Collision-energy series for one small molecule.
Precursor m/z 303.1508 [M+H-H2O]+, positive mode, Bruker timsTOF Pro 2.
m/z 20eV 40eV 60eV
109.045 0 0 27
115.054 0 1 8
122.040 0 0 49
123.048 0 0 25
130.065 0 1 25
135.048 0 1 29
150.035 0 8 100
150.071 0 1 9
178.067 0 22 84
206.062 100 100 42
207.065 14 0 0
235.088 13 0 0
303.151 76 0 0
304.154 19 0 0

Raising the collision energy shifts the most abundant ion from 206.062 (C11H9FNO2+) to 150.035 (C8H5FNO+).
Fragment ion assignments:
235.088 C12H12FN2O2+; 206.062 C11H9FNO2+; 178.067 C10H9FNO+; 150.035 C8H5FNO+; 135.048 C8H6FN+; 130.065 C9H8N+; 123.048 C7H6FN+; 122.040 C7H5FN+
Identify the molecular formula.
C17H21FN2O3
What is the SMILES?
CC1(O)CCN(C(=O)c2cc(N3CCCC3=O)ccc2F)CC1
